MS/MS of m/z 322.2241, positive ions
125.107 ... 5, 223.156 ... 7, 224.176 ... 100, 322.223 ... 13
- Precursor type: [M+H]+
- Give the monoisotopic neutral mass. 321.2165
- Which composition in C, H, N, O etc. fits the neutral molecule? C16H27N5O2
- Functional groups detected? amide; tertiary amine; piperazine
- Identify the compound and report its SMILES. CCc1nnc(C(C)N2CCN(CCC(=O)NC3CC3)CC2)o1
- Instrument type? Bruker timsTOF Pro 2
- Energy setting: 20 eV
- CCS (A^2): 185.8
